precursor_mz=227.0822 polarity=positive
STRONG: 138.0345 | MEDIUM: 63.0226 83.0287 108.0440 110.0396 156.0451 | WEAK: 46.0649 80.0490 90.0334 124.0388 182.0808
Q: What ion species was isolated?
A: [M+H]+
Q: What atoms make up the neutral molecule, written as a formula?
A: C10H11FN2O3
Q: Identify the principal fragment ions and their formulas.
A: 156.0451 C7H7FNO2+, 138.0345 C7H5FNO+, 110.0396 C6H5FN+, 108.0440 C6H6NO+, 90.0334 C6H4N+
Q: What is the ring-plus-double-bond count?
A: 6
Q: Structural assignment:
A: N(CC)C(=O)Nc1cccc(F)c1C(=O)O
Q: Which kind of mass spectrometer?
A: Orbitrap ID-X
Q: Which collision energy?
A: merged NCE 20/30/60
